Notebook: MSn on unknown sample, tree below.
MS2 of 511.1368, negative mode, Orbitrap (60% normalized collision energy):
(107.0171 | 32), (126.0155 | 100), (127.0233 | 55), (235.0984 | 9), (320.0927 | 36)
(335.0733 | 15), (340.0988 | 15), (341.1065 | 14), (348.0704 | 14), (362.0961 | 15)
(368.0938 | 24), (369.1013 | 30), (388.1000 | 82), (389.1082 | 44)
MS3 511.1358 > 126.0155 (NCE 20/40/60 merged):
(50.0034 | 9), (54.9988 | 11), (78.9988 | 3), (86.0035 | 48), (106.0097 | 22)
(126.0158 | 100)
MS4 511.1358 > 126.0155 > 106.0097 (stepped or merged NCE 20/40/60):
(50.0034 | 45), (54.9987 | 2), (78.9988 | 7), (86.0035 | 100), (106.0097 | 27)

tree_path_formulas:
C24H21F2N6O3S- -(C18H19N5O3S)-> C6H2F2N- -(FH)-> C6HFN-
Adduct: [M-H]-. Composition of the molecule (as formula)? C24H22F2N6O3S. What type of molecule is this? Carbonyl compounds. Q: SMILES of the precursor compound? CCN(C)S(=O)(=O)Nc1ccc(F)c(C(=O)c2c[nH]c3ncc(-c4cnc(C5CC5)nc4)cc23)c1F.
